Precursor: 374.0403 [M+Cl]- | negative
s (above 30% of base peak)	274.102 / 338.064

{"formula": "C14H17N3O3S2", "fragments": "338.064 C14H16N3O3S2-; 274.102 C14H16N3OS-", "neutral_losses": "ClH (hydrogen chloride) to 338.064", "groups": "amide, sulfone, thiophene, pyrazole", "smiles": "CC(C)(C)n1nc2c(c1NC(=O)c1cccs1)CS(=O)(=O)C2", "instrument": "Orbitrap ID-X", "collision_energy": "20% (normalized)"}
